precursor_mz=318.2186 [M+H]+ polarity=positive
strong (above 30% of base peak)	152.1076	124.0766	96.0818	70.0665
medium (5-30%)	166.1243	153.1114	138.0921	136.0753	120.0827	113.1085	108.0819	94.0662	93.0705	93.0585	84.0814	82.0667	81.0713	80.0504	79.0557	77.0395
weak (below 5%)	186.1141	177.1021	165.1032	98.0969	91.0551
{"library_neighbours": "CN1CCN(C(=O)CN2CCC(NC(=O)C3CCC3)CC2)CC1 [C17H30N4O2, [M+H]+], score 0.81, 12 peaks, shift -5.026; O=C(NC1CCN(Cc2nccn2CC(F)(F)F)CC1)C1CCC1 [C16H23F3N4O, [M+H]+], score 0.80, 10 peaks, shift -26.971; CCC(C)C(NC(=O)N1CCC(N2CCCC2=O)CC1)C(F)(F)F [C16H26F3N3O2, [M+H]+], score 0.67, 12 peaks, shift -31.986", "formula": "C18H27N3O2", "smiles": "C1CC(NC(=O)C2CCC2)CCN1Cc1noc2c1CCCC2", "instrument": "Bruker timsTOF Pro 2", "collision_energy": "60 eV", "ccs": "181.2"}
